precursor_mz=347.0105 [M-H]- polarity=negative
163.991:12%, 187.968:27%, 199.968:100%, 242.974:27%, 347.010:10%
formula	C15H10Cl2N4O2
smiles	O=C(NCc1nc(-c2ccccn2)no1)c1ccc(Cl)c(Cl)c1
instrument	Bruker timsTOF Pro 2
collision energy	20 eV
ccs	185.0
